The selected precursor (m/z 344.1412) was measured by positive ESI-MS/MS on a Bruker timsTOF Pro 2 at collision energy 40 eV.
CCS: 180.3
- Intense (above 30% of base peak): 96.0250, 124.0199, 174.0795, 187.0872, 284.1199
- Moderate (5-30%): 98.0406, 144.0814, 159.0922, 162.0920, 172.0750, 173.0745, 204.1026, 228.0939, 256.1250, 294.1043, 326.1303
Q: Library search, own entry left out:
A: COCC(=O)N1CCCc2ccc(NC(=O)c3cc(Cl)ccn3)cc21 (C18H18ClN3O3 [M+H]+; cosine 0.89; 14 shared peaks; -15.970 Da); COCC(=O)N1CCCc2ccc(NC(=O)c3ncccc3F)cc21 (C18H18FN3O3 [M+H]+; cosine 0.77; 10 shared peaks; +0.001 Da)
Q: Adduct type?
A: [M+H]+
Q: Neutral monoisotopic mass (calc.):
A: 343.1332
Q: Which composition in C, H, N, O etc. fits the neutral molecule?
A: C18H18FN3O3
Q: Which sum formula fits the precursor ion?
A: C18H19FN3O3+
Q: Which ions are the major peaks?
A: 294.1043 C17H13FN3O+; 284.1199 C16H15FN3O+; 256.1250 C15H15FN3+; 228.0939 C13H11FN3+; 172.0750 C11H10NO+; 159.0922 C10H11N2+; 124.0199 C6H3FNO+; 96.0250 C5H3FN+
Q: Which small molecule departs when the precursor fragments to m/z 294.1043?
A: CH6O2
Q: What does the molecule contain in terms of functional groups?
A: amide, methoxy, benzene ring, pyridine, aryl fluoride
Q: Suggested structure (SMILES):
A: C1CCc2ccc(NC(=O)c3ccc(F)cn3)cc2N1C(=O)COC
